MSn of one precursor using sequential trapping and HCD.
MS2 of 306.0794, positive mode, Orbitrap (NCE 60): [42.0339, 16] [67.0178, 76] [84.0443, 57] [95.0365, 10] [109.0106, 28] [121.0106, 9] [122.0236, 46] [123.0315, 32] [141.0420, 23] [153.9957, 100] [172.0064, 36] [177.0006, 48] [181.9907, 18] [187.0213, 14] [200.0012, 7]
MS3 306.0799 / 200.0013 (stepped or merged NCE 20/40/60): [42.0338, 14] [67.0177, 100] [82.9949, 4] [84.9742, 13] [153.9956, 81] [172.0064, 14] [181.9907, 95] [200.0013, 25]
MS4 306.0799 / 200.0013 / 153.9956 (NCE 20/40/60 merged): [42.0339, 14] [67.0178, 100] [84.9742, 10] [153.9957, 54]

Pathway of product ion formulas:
C15H16NO4S+, minus C8H10 gives C7H6NO4S+, minus CH2O2 gives C6H4NO2S+
adduct: [M+H]+
formula: C15H15NO4S
smiles: CCOC(=O)c1c(C)[nH]c(=O)c(Sc2ccccc2)c1O
